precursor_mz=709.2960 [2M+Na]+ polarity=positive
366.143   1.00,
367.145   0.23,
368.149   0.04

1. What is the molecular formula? C18H21N3O4
2. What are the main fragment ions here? 366.143 C18H21N3NaO4+
3. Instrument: Bruker timsTOF Pro 2
4. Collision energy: 20 eV
5. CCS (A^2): 258.8
